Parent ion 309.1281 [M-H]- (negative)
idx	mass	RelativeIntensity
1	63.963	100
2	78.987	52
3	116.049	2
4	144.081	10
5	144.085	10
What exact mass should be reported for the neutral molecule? 310.1351. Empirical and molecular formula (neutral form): C15H22N2O3S. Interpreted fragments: 144.081 C10H10N-; 78.987 CH3O2S-; 63.963 O2S-. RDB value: 6. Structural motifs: amide, sulfone, aniline nitrogen, benzene ring. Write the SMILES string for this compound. CCc1cccc(C)c1NCC(=O)NC1CCS(=O)(=O)C1. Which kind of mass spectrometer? Bruker timsTOF Pro 2. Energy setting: 60 eV. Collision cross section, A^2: 176.9.
